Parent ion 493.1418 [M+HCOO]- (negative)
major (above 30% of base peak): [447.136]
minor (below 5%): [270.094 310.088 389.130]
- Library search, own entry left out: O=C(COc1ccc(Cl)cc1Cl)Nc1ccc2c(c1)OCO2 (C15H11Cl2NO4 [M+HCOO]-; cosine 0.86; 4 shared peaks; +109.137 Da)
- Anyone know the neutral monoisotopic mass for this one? 448.1435
- Possible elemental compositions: C25H21FN2O5 (+0.3 ppm), C23H23F3N2O2S (+0.8 ppm), C10H22F6N8O3S (-0.8 ppm), C18H31Cl2FO7 (+1.1 ppm), C20H30ClFN2O2S2 (+3.3 ppm); 133 CHNOPSFCl formulas within 5 ppm
- Which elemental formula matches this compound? C25H21FN2O5
- Composition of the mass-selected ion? C26H22FN2O7-
- Which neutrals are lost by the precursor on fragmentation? CH2O2 (formic acid from the adduct) to 447.136
- SMILES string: O=C(COc1cccc2c1CCN(Cc1ccc(F)cc1)C2=O)Nc1ccc2c(c1)OCO2
- MS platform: Orbitrap ID-X
- Which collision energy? NCE 15%
